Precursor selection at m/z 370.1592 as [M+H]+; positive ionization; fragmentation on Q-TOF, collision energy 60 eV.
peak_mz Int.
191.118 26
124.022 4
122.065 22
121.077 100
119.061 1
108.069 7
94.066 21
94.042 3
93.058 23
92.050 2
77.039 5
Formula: C20H23N3O2S. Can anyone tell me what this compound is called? N-(4-{[2-(3,4-dihydro-2H-1,4-benzothiazin-4-yl)-2-oxoethyl]amino}phenyl)-2-methylpropanamide. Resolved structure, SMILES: CC(C)C(=O)Nc1ccc(NCC(=O)N2CCSc3ccccc32)cc1.
